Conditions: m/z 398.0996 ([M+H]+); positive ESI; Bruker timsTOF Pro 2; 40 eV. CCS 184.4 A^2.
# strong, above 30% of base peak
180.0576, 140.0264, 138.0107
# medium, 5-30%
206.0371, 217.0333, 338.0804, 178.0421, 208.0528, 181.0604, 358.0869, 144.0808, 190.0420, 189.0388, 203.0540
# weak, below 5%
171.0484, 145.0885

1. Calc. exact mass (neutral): 397.0917
2. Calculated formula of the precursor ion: C17H16ClF3N5O+
3. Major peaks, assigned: 358.0869 C17H14ClFN5O+, 338.0804 C17H13ClN5O+, 217.0333 C7H4F3N4O+, 180.0576 C10H11ClN+, 178.0421 C10H9ClN+, 144.0808 C10H10N+, 140.0264 C7H7ClN+, 138.0107 C7H5ClN+
4. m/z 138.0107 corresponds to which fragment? C7H5ClN+
5. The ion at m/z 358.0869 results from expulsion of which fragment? F2H2
6. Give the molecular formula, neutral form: C17H15ClF3N5O
7. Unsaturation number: 11
8. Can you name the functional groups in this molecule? aniline nitrogen; benzene ring; pyrrolidine; pyrazole; trifluoromethyl; aryl chloride
9. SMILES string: Cn1cc(-c2noc(C3CCN(c4ccccc4Cl)C3)n2)c(C(F)(F)F)n1
10. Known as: 5-[1-(2-chlorophenyl)pyrrolidin-3-yl]-3-[1-methyl-3-(trifluoromethyl)-1H-pyrazol-4-yl]-1,2,4-oxadiazole
